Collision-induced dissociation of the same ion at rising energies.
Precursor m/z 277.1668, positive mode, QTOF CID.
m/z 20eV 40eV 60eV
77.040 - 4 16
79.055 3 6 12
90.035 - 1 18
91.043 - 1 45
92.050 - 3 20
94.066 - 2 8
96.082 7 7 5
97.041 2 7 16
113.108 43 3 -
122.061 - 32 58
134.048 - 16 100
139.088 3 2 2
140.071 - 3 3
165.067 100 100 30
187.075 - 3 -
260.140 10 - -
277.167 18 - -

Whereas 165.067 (C8H9N2O2+) is the most intense fragment under gentle conditions, 134.048 (C7H6N2O+) prevails under harsh ones.
ADDUCT: [M+H]+
FRAGMENTS: 260.140 C14H18N3O2+; 165.067 C8H9N2O2+; 134.048 C7H6N2O+; 122.061 C7H8NO+; 113.108 C6H13N2+; 92.050 C6H6N+; 91.043 C6H5N+; 90.035 C6H4N+
FORMULA: C14H20N4O2
NAME: rac-(1R,5S)-1-amino-N-[4-(methoxymethyl)pyridin-2-yl]-3-azabicyclo[3.2.0]heptane-3-carboxamide
SMILES: COCc1ccnc(NC(=O)N2CC3CCC3(N)C2)c1
